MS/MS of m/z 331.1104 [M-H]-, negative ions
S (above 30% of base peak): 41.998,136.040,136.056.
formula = C17H17FN2O4
diagnostic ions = 41.998 = cyanate
groups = methoxy, urea, benzene ring, aryl fluoride
smiles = COC(CNC(=O)Nc1ccc2c(c1)OCO2)c1cccc(F)c1
instrument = Orbitrap ID-X
collision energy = NCE 30%
